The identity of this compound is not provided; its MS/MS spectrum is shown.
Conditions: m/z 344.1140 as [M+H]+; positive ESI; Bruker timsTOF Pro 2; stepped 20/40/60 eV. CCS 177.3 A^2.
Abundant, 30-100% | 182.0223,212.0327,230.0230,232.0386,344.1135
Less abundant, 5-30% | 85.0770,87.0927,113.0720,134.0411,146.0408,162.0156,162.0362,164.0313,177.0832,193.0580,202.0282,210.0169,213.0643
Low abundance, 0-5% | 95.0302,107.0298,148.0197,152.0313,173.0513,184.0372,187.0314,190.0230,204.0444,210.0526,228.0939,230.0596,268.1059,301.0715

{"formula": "C14H13F4N5O", "smiles": "O=C(c1nnn(-c2ccccc2F)c1C(F)(F)F)N1CCNCC1"}
